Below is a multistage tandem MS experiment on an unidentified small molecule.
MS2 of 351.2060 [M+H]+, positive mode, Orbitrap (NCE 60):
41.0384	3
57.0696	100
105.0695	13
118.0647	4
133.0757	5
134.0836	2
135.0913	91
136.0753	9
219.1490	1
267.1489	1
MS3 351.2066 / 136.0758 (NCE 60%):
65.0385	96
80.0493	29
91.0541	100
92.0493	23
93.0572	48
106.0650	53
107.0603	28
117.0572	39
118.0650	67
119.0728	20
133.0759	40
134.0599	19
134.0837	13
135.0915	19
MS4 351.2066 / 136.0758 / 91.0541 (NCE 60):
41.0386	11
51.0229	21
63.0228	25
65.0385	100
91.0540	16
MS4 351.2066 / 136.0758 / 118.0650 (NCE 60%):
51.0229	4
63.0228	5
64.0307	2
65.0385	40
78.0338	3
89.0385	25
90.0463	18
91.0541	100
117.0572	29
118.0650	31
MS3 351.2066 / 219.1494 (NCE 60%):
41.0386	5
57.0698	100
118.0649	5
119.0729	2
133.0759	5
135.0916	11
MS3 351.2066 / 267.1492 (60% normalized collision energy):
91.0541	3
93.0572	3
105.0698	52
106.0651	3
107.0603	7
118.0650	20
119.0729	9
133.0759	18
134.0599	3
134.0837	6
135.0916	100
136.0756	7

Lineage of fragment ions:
C22H27N2O2+, minus C14H17NO gives C8H10NO+, minus CH3NO gives C7H7+
C22H27N2O2+, minus C14H17NO gives C8H10NO+, minus H2O gives C8H8N+
C22H27N2O2+, minus C9H8O gives C13H19N2O+
C22H27N2O2+, minus C5H8O gives C17H19N2O+
Anyone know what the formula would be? C22H26N2O2
Structure, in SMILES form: Cc1cccc(CC(=O)Nc2ccc3c(c2)N(C(=O)C(C)(C)C)CC3)c1
